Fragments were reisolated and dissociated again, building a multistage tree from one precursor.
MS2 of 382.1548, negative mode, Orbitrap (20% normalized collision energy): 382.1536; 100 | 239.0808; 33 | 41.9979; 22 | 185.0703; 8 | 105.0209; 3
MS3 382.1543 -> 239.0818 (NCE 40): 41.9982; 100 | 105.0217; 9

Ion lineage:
C24H20N3O2- -(C10H9N)-> C14H11N2O2-
What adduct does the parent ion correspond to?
[M-H]-
Formula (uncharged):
C24H21N3O2
Enter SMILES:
O=C(NCCc1c[nH]c2ccccc12)c1cc2occc2n1Cc1ccccc1
